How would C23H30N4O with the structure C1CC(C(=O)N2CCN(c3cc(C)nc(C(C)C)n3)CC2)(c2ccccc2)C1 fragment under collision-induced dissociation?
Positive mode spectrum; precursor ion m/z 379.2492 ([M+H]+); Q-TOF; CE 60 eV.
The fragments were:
tall (> 30 %):
91.055, 103.055, 129.070, 178.135, 200.108, 219.161, 351.219
medium (5–30 %):
70.065, 94.066, 128.063, 152.119, 159.068, 164.119, 165.125
CCS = 198.8
